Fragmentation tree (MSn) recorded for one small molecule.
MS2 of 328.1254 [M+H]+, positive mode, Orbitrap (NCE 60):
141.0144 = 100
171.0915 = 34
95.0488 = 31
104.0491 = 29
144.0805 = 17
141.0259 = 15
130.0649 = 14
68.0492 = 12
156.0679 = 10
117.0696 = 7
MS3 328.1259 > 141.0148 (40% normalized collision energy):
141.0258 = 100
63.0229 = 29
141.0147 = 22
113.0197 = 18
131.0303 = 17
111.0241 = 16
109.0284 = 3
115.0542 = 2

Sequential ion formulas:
C18H16F2N3O+ -(C11H13N3)-> C7H3F2O+
1. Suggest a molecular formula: C18H15F2N3O
2. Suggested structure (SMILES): O=C(NCCc1cnn(-c2ccccc2)c1)c1cccc(F)c1F
